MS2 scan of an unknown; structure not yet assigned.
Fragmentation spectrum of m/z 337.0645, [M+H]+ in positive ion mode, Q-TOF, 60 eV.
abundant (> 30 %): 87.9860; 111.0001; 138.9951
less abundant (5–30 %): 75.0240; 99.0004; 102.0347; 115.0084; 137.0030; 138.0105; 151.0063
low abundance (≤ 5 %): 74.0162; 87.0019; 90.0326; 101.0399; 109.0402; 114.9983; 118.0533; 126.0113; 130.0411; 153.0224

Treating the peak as [M+H]+ leaves a neutral of 337.0645 - 1.0073 = 336.0572 Da.
Taking C13H13ClN6OS from the 115 candidates at 10 ppm (+3.6 ppm error, RDBE 10).
Fragment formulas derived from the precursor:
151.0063 C7H4ClN2+, loss of C6H10N4OS
126.0113 C4H4N3S+, loss of C9H10ClN3O
111.0001 C6H4Cl+, loss of C7H10N6OS
99.0004 C3H3N2S+, loss of C10H11ClN4O
87.0019 C2H3N2S+, loss of C11H11ClN4O
75.0240 C6H3+, loss of C7H11ClN6OS
Spectrum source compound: c1(-c2ccccc2Cl)nnc(SCc2nnnn2CCC)o1, C13H13ClN6OS.
